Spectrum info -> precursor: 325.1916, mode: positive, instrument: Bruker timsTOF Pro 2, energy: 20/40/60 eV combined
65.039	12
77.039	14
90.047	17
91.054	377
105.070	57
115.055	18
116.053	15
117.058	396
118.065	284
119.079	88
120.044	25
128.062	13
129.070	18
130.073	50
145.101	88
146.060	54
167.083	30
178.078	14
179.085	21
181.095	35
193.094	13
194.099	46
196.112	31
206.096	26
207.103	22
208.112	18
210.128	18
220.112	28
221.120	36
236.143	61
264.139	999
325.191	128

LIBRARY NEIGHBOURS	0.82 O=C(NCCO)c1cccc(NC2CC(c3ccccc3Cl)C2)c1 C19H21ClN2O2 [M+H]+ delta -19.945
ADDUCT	[M+H]+
FORMULA	C20H24N2O2
FRAGMENTS	264.139 C18H18NO+; 145.101 C11H13+; 118.065 C8H8N+; 117.058 C8H7N+; 91.054 C7H7+
SMILES	Cc1cccc(C2CC(Nc3cccc(C(=O)NCCO)c3)C2)c1
